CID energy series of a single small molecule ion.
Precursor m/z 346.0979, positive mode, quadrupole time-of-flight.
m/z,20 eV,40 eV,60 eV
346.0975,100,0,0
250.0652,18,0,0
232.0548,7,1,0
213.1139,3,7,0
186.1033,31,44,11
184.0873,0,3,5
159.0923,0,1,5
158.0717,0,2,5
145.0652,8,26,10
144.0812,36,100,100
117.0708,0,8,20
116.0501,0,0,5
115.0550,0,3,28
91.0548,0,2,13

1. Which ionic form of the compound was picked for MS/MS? [M+H]+
2. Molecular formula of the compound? C15H15N5O3S
3. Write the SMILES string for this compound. Cc1nc(CS(=O)(=O)c2nc(-c3ccc4c(c3)CCC4)n[nH]2)no1
